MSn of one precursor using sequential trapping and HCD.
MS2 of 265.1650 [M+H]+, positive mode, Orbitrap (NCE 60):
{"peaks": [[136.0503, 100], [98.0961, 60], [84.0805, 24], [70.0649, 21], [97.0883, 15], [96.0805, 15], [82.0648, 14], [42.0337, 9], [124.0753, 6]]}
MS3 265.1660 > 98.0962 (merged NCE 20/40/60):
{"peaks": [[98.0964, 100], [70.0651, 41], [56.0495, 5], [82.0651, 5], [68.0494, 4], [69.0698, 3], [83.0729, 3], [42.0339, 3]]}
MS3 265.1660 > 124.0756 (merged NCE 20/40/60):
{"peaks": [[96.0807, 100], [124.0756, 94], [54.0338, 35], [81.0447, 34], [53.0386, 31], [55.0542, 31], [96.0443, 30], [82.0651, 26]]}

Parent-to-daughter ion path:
C13H21N4O2+ -(C7H9N3O2)-> C6H12N+
C13H21N4O2+ -(C6H11N3O)-> C7H10NO+
{"formula": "C13H20N4O2", "smiles": "COC1(C)CCCN(C(=O)Nc2ccnnc2C)C1"}
